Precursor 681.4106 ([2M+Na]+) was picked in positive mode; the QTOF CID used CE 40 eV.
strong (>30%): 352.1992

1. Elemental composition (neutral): C19H27N3O2
2. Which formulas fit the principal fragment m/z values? 352.1992 C19H27N3NaO2+
